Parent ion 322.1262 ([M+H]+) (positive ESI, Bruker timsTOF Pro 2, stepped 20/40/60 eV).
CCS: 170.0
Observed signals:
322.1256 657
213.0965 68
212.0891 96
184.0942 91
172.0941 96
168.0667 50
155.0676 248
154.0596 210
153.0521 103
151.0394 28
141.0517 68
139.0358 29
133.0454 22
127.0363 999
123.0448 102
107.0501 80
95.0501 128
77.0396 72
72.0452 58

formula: C17H17F2NO3
smiles: CC(CNC(=O)COc1ccccc1O)c1ccc(F)cc1F
name: N-[2-(2,4-difluorophenyl)propyl]-2-(2-hydroxyphenoxy)acetamide
